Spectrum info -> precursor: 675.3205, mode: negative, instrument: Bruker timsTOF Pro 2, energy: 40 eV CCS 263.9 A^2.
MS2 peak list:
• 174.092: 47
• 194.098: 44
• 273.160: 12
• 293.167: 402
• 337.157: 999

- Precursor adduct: [2M-H]-
- Empirical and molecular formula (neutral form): C17H23FN2O4
- Deduced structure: CC(C)CC(=O)Nc1ccc(C(=O)NC(C(=O)O)C(C)C)cc1F
